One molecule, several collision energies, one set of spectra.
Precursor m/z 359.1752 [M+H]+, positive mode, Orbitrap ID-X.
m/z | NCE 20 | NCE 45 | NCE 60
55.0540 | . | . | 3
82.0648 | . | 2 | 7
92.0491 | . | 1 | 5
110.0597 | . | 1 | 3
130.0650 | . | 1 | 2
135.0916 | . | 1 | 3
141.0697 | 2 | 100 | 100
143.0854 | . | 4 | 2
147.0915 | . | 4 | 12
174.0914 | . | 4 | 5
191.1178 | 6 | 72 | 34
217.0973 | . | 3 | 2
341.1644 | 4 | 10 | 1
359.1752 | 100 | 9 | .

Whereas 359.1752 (C23H23N2O2+) is the most intense fragment under gentle conditions, 141.0697 (C11H9+) prevails under harsh ones.
Fragments: 191.1178 C11H15N2O+; 147.0915 C9H11N2+; 141.0697 C11H9+
Formula: C23H22N2O2
Smiles: O=C(Cc1cccc2ccccc12)Nc1cccc(N2CCCCC2=O)c1
